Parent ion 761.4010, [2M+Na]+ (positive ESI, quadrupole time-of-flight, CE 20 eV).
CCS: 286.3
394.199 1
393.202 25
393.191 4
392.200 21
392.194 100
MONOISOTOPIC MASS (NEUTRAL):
369.2052
Formula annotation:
C21H27N3O3
